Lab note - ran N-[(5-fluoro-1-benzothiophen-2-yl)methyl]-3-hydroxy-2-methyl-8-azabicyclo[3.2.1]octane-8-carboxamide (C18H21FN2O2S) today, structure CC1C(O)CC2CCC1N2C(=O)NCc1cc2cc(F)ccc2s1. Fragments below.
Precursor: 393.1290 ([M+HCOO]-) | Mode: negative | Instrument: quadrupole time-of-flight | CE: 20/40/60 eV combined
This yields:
over 30% | 347.1237, 151.0016
5 to 30% | 206.0082
